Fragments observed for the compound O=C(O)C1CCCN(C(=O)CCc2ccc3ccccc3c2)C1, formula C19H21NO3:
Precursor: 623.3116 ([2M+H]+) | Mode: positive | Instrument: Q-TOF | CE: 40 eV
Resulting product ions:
Big peaks (> 30 %) at m/z 312.160.
Mid-size peaks (5–30 %) at m/z 130.087, 294.149.
Small peaks (≤ 5 %) at m/z 112.077, 266.156.
CCS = 241.5
